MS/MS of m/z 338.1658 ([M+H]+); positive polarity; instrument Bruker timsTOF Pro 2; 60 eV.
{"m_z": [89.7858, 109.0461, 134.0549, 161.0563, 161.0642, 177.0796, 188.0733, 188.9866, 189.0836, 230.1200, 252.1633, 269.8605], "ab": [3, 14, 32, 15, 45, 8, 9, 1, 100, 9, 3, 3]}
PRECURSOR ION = C20H21FN3O+
FORMULA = C20H20FN3O
GROUPS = aniline nitrogen, benzene ring, pyridine, pyrrolidine, aryl fluoride
SMILES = Cc1cc(N2CCC(OCc3ccncc3)C2)c2cc(F)ccc2n1
